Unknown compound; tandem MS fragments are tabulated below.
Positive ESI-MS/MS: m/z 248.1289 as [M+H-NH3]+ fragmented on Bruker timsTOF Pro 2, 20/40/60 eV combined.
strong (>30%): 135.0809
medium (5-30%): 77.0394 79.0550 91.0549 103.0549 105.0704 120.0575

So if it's [M+H-NH3]+, the molecule itself is 248.1289 + 16.0193 = 264.1482 Da.
With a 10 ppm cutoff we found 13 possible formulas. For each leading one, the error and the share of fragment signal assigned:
C14H20N2O3 +3.0 ppm, 100%
C8H21N6O2P +6.9 ppm, 92%
C7H17FN8O2 +8.8 ppm, 100%
Candidate C14H20N2O3 preferred (+3.0 ppm, RDBE 6); candidates such as C7H17FN8O2 achieve the same coverage only with more heteroatom kinds.
So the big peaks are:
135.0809 C9H11O+, loss of C5H7NO2
120.0575 C8H8O+, loss of C6H10NO2
105.0704 C8H9+, loss of C6H9NO3
103.0549 C8H7+, loss of C6H11NO3
91.0549 C7H7+, loss of C7H11NO3; benzyl/tropylium
79.0550 C6H7+, loss of C8H11NO3
77.0394 C6H5+, loss of C8H13NO3; phenyl
Fragment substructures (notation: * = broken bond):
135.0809 *C(C)c1ccc(OC)cc1
105.0704 *c1ccc(C(*)C)cc1
103.0549 *c1ccc(C(*)C)cc1
79.0550 *c1ccc(*)cc1
The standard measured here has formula C14H20N2O3 and structure CCN(CC(N)=O)C(=O)C(C)c1ccc(OC)cc1.
